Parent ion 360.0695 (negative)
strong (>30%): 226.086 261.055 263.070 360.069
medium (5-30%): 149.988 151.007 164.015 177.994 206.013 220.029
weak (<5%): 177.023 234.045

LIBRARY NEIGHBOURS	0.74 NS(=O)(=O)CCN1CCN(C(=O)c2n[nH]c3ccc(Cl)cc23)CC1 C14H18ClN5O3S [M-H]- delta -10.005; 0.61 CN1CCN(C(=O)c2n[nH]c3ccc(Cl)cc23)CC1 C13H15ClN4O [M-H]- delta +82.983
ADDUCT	[M-H]-
NEUTRAL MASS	361.0764
FORMULA	C16H16ClN5OS
GROUPS	amide, tertiary amine, benzene ring, piperazine, pyrazole, thiazole, aryl chloride
SMILES	O=C(c1n[nH]c2ccc(Cl)cc12)N1CCN(Cc2cscn2)CC1
INSTRUMENT	Bruker timsTOF Pro 2
COLLISION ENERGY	40 eV
CCS	190.3
